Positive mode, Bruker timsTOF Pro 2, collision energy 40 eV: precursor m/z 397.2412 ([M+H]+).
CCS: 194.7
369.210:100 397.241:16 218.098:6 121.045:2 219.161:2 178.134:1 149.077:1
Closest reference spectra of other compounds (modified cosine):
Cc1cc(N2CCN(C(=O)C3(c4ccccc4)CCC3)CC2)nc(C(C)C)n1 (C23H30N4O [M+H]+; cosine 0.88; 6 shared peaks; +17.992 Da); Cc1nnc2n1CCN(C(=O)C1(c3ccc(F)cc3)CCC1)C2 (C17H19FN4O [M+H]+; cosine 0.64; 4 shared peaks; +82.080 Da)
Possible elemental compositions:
C23H29FN4O (+3.5 ppm), C16H37N4O3PS (+3.8 ppm), C15H30F6N4O (+3.9 ppm), C20H35F3O2S (+7.4 ppm), C16H34FN4O4P (+9.5 ppm); 52 CHNOPSFCl formulas within 10 ppm
Chemical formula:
C23H29FN4O
Give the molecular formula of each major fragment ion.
369.210 C21H26FN4O+, 218.098 C13H13FNO+
From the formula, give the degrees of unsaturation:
11
Groups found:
amide, benzene ring, piperazine, pyrimidine, aryl fluoride
Structure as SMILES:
Cc1cc(N2CCN(C(=O)C3(c4ccc(F)cc4)CCC3)CC2)nc(C(C)C)n1
